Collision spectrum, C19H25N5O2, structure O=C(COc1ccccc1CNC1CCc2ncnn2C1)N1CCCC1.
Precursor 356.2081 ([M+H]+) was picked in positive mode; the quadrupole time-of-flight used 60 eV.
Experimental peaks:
70.0665	5	C4H8N+
77.0407	4
83.0745	2	C5H9N+
84.0821	100	C5H10N+
91.0552	97	C7H7+
93.0708	10	C7H9+
112.0766	14	C6H10NO+
121.0657	29	C8H9O+
190.1235	4	C12H16NO+
Ion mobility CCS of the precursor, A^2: 179.8
